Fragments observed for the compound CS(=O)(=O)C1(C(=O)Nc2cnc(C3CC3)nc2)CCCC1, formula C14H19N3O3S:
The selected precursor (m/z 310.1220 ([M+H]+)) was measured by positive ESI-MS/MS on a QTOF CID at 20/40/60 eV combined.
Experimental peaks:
S, over 30% | 164.095, 231.137, 310.123
M, 5 to 30% | 95.051, 107.061, 108.069, 122.097, 134.072, 135.079, 136.074, 162.067, 230.130
